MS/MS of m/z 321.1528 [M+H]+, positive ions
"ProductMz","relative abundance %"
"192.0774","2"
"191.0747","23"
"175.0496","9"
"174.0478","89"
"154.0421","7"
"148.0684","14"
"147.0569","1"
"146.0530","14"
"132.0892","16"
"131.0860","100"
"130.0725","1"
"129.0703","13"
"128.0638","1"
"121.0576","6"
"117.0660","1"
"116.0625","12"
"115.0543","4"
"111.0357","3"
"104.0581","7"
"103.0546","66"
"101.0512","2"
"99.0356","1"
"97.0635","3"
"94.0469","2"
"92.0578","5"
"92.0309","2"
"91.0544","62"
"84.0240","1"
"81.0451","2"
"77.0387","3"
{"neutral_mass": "320.1449", "formula": "C16H18F2N4O", "groups": "urea; benzene ring; pyrazole", "smiles": "O=C(Nc1cnn(CC(F)F)c1)NC1(c2ccccc2)CCC1", "instrument": "Bruker timsTOF Pro 2", "collision_energy": "40 eV", "ccs": "171.8"}
